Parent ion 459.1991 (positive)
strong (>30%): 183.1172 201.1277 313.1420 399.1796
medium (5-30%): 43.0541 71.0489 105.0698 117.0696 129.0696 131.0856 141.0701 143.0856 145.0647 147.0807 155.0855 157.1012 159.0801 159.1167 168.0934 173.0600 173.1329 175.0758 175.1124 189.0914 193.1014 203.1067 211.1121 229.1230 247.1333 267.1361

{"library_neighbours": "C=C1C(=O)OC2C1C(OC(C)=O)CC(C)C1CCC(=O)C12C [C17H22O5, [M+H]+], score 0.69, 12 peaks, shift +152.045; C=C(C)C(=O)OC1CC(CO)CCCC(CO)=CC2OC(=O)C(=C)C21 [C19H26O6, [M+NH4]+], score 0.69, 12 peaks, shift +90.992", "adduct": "[M+Na]+", "candidate_formulas": "C23H32O8 (+0.4 ppm), C22H36ClF2O2P (-2.5 ppm), C15H30FN8O4P (-3.0 ppm), C17H34ClN6O3P (-4.5 ppm); 72 CHNOPSFCl formulas within 5 ppm", "formula": "C23H32O8", "fragments": "399.1796 C23H27O6+; 313.1420 C17H22NaO4+; 247.1333 C15H19O3+; 229.1230 C15H17O2+; 173.0600 C11H9O2+", "class": "Prenol lipids / Terpene lactones", "np_class": "Terpenoids > Sesquiterpenoids", "smiles": "C=C1C(=O)OC2CC(COC(=O)C(C)C)=C(C(C)CCCOC(C)=O)C(OC(C)=O)C12", "reported_from": "Eriophyllum lanatum", "instrument": "Orbitrap ID-X", "collision_energy": "NCE 45"}
